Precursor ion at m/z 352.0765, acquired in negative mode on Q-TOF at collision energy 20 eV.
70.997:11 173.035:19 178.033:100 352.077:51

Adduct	[M-H]-
Formula	C18H15N3O3S
Precursor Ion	C18H14N3O3S-
Fragments	178.033 C9H8NOS-; 173.035 C9H5N2O2-
Smiles	Cc1ccc(-c2nc(C)c(C(=O)Nc3ccc4oc(C)nc4c3)s2)o1
Name	4-methyl-N-(2-methyl-1,3-benzoxazol-5-yl)-2-(5-methylfuran-2-yl)-1,3-thiazole-5-carboxamide
